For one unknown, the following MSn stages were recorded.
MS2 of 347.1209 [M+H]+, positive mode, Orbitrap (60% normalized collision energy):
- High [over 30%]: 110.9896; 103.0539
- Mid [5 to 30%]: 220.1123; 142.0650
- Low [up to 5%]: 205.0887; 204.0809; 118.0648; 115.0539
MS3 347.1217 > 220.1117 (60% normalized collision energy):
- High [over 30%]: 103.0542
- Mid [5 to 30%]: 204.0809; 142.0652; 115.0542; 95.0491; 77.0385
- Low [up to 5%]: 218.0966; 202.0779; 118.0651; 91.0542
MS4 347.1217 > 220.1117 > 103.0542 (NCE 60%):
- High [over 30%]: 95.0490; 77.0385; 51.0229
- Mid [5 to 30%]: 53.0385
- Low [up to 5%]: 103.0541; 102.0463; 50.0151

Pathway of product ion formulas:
C21H19N2OS+ -(C5H5NOS)-> C16H14N+ -(C8H7N)-> C8H7+
What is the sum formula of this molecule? C21H18N2OS. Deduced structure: O=C(NCC(c1ccccc1)c1c[nH]c2ccccc12)c1cccs1. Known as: N-[2-(1H-indol-3-yl)-2-phenylethyl]thiophene-2-carboxamide.
